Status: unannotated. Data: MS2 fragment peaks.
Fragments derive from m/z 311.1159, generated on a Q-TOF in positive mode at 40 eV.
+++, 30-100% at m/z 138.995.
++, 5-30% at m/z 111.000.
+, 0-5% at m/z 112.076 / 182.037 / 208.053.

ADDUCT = [M+H]+
FORMULA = C15H19ClN2O3
NAME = 4-[4-(4-chlorobenzoyl)piperazin-1-yl]butanoic acid
SMILES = O=C(O)CCCN1CCN(C(=O)c2ccc(Cl)cc2)CC1
